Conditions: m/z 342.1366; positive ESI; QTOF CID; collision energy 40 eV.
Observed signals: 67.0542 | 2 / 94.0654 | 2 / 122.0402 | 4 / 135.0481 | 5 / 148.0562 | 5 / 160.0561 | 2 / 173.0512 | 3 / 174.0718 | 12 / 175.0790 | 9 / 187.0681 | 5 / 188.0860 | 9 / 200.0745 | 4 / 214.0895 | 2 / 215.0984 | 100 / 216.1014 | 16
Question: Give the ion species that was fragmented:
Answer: [M+H]+
Question: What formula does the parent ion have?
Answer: C17H17FN5O2+
Question: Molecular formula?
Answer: C17H16FN5O2
Question: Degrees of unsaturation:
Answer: 12
Question: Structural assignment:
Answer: COC(=O)c1ncn(Cc2nn(-c3ccc(F)cc3)c3c2CCC3)n1
